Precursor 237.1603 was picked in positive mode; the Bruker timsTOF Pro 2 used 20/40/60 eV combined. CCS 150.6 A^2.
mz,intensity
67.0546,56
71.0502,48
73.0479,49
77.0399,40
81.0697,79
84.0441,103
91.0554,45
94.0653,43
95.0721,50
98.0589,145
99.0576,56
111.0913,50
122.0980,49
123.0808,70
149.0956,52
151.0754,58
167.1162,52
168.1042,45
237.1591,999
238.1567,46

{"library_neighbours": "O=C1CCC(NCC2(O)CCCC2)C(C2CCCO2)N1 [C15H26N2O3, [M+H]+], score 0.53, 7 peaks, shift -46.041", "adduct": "[M+H-H2O]+", "formula": "C13H22N2O3", "fragments": "98.0589 C5H8NO+; 84.0441 C4H6NO+; 81.0697 C6H9+", "rdbe": "4", "smiles": "CC(C)C(=O)NC1CCC(=O)NC1C1CCCO1"}
